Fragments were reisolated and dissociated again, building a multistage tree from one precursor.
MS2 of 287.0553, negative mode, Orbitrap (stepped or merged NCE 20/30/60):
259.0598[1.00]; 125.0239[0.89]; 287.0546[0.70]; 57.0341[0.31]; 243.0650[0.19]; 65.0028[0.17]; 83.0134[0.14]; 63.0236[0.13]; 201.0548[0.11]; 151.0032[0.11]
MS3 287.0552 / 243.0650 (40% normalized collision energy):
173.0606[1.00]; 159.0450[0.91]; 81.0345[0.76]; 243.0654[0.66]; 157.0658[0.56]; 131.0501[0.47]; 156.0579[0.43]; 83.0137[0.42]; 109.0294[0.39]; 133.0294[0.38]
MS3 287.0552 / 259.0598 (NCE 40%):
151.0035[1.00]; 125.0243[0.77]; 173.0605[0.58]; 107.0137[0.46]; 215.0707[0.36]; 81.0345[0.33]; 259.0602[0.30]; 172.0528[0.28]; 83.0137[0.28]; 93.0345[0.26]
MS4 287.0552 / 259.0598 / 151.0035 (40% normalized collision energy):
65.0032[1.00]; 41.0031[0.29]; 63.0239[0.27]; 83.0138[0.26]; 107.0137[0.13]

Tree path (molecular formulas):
C15H11O6-, minus CO2 gives C14H11O4-
C15H11O6-, minus CO gives C14H11O5-, minus C7H8O gives C7H3O4-
adduct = [M-H]-
formula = C15H12O6
smiles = O=C1c2c(O)cc(O)cc2OC(c2ccc(O)cc2)C1O
name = aromadendrin
